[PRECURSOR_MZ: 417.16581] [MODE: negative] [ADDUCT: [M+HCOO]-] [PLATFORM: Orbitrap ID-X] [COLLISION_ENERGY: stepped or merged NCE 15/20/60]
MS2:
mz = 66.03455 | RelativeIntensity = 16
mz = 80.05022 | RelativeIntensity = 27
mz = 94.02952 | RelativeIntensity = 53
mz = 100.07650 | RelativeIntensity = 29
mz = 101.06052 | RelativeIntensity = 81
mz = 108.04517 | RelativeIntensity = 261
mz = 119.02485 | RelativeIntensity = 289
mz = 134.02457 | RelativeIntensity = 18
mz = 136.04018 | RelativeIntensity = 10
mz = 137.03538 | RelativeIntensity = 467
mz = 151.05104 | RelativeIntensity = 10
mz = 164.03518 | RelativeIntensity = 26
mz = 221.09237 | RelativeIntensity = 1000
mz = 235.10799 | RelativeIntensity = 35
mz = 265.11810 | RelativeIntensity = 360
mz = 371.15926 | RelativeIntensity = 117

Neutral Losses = CH2O2 (formic acid from the adduct) to 371.15926
Formula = C20H24N2O5
Groups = carboxylic acid; amide; alcohol; benzene ring; pyridine
Smiles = c1cccc(C(O)c2cc(=O)c(C(=O)O)cn2CCNC(=O)CC(C)C)c1
